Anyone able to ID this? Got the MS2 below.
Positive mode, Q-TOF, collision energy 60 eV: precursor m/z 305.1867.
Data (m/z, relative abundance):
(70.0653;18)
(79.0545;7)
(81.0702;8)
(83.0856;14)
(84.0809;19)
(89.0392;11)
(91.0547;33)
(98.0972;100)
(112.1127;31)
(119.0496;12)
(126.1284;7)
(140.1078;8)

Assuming [M+H]+, subtracting the adduct gives 305.1867 - 1.0073 = 304.1794 Da for the neutral.
Mass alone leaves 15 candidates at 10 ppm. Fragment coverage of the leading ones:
C10H24N8OS +0.1 ppm, 91%
C17H24N2O3 +2.4 ppm, 100%
C15H21FN6 -5.8 ppm, 92%
Since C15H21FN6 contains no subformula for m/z 140.1078, and C17H24N2O3 yields C8H14NO+, the latter is preferred.
Highest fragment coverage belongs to C17H24N2O3, which deviates by +2.4 ppm and has RDBE 7.
Key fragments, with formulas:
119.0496 C8H7O+, loss of C9H18N2O2
112.1127 C7H14N+, loss of C10H11NO3
98.0972 C6H12N+, loss of C11H13NO3
91.0547 C7H7+, loss of C10H18N2O3; benzyl/tropylium
84.0809 C5H10N+, loss of C12H15NO3
83.0856 C6H11+, loss of C11H14N2O3
70.0653 C4H8N+, loss of C13H17NO3
Fragment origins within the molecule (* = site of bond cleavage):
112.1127 *N1CCCC(C)CC1
98.0972 *C1CCCN(*)CC1
91.0547 *Cc1ccc(*)cc1
Answer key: 2-{4-[2-(4-methylazepan-1-yl)-2-oxoethoxy]phenyl}acetamide (C17H24N2O3); SMILES CC1CCCN(C(=O)COc2ccc(CC(N)=O)cc2)CC1
